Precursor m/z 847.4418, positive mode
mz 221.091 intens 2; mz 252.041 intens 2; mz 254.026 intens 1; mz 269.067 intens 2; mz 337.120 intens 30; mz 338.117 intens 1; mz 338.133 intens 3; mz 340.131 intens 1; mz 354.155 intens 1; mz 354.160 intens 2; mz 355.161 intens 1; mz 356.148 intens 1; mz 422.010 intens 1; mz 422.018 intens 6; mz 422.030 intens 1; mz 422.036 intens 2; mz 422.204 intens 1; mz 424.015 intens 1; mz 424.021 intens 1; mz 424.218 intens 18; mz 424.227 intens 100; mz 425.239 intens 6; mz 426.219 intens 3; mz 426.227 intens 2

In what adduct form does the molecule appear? [2M+H]+
Formula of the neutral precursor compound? C21H33N3O4S
Rings/DBs: 7
Please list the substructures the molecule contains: amide; aniline nitrogen; sulfonamide; benzene ring; piperidine; morpholine
Output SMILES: CCC(C)(C)NC(=O)c1cc(S(=O)(=O)N2CCCCC2)ccc1N1CCOCC1
Instrument: Bruker timsTOF Pro 2
Energy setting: 20/40/60 eV combined
Collision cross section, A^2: 284.4
